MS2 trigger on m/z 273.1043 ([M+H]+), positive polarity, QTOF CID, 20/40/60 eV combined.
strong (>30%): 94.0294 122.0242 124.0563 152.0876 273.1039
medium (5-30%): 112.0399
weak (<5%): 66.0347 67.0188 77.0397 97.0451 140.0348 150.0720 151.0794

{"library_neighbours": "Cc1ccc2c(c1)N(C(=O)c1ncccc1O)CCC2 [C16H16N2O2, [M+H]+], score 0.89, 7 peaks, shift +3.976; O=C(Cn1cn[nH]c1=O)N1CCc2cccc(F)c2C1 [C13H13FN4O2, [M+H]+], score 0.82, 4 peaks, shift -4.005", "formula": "C15H13FN2O2", "smiles": "O=C(c1ncccc1O)N1CCCc2cc(F)ccc21"}
